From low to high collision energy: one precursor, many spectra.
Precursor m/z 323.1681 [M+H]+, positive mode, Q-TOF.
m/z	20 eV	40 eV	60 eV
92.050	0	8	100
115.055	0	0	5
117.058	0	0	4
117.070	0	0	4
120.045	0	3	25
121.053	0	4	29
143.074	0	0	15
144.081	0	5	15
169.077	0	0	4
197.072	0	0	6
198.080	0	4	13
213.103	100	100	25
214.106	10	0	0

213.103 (C13H13N2O+) is most intense at low collision energy but is overtaken by 92.050 (C6H6N+) at high collision energy.
{"fragments": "213.103 C13H13N2O+, 198.080 C12H10N2O+, 120.045 C7H6NO+, 92.050 C6H6N+", "formula": "C16H20F2N4O", "smiles": "Cc1cc(C(=O)NCC(F)(F)CN)c(C)n1Cc1ccncc1"}
